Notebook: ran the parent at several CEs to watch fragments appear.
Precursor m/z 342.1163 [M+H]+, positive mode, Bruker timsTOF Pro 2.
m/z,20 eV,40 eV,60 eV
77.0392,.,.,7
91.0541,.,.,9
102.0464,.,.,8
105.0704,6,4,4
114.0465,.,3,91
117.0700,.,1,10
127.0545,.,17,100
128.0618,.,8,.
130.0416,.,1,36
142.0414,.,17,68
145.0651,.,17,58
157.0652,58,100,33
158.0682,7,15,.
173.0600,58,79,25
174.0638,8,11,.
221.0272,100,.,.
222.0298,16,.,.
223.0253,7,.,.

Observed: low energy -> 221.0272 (C11H9O3S+) base peak; high energy -> 127.0545 (C10H7+) base peak.
Identify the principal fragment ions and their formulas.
221.0272 C11H9O3S+; 157.0652 C11H9O+; 145.0651 C10H9O+; 142.0414 C10H6O+; 127.0545 C10H7+; 114.0465 C9H6+
Anyone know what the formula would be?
C19H19NO3S
Putative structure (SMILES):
COc1ccc(S(=O)(=O)NCCc2ccccc2)c2ccccc12
